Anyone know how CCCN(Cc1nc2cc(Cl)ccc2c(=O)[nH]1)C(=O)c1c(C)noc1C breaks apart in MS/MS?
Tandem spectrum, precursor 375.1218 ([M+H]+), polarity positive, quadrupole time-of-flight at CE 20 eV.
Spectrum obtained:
m/z 375.122, intensity 62.2, annotation C18H20ClN4O3+
m/z 357.112, intensity 2.7, annotation C18H18ClN4O2+
m/z 278.070, intensity 6.1, annotation C13H13ClN3O2+
m/z 252.089, intensity 5.8, annotation C12H15ClN3O+
m/z 124.040, intensity 100.0, annotation C6H6NO2+
m/z 82.028, intensity 6.2, annotation C4H4NO+
Ion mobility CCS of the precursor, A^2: 187.0
